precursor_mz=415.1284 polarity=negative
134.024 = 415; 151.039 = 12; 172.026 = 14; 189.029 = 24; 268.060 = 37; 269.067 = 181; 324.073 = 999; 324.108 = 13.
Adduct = [M-H]-
Candidate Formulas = C23H23F2O3P (+0.9 ppm), C15H26ClFN2O8 (-1.2 ppm), C24H20N2O5 (-3.7 ppm), C25H18F2N2O2 (+4.9 ppm); 103 CHNOPSFCl formulas within 5 ppm
Formula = C24H20N2O5
Fragments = 324.073 C17H12N2O5-
Name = methyl 4-({3-[4-(benzyloxy)-2-hydroxyphenyl]-1H-pyrazol-4-yl}oxy)benzoate
Smiles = COC(=O)c1ccc(Oc2cn[nH]c2-c2ccc(OCc3ccccc3)cc2O)cc1
Instrument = Orbitrap ID-X
Collision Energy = 30% (normalized)
